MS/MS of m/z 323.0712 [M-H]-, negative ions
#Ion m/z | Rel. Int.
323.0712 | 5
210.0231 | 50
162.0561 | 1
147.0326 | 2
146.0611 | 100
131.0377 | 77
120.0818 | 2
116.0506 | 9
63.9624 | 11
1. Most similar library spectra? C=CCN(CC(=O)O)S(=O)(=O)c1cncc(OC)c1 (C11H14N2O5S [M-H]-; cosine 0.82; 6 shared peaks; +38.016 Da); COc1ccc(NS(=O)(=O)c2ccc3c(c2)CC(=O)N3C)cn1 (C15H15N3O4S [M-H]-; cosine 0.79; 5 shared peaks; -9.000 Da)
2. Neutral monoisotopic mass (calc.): 324.0780
3. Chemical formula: C14H16N2O5S
4. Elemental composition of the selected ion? C14H15N2O5S-
5. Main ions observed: 210.0231 C9H8NO3S-; 146.0611 C9H8NO-; 131.0377 C8H5NO-; 116.0506 C8H6N-; 63.9624 O2S-
6. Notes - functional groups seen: carboxylic acid, lactam, sulfonamide, benzene ring, pyrrolidine
7. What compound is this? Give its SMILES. OC(=O)C1CCCN1S(=O)(=O)c1ccc2c(c1)CC(=O)N2C
8. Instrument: Orbitrap ID-X, MSn scans merged into one pseudo-MS2
9. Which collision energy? stepped or merged NCE 20/30/40/60
